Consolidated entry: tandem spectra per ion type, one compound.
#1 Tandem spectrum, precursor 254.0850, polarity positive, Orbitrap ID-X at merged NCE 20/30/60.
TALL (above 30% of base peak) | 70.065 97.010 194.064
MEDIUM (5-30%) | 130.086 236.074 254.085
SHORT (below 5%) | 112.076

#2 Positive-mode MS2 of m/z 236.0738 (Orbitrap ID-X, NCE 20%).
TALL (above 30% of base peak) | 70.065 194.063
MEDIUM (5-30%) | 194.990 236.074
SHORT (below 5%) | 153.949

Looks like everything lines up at 253.0777 from 254.0850 as [M+H]+; 253.0771 from 236.0738 as [M+H-H2O]+ neutral.
FORMULA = C12H15NO3S
FRAGMENTS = from the [M+H]+ precursor, 236.074 C12H14NO2S+; 194.064 C10H12NOS+; 130.086 C6H12NO2+; 97.010 C5H5S+; 70.065 C4H8N+
SMILES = O=C(O)CC1CCCN1C(=O)Cc1ccsc1
